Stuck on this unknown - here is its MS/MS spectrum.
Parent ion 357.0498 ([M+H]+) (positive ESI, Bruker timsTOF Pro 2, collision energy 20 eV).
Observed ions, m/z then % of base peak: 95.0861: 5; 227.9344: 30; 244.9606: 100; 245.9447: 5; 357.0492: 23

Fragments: 244.9606 C8H6ClN2OS2+, 227.9344 C8H3ClNOS2+, 95.0861 C7H11+
Formula: C15H17ClN2O2S2
Groups: amide; alcohol; thiophene; thiazole; aryl chloride
Smiles: O=C(NC1CCC(CO)CC1)c1csc(-c2ccc(Cl)s2)n1
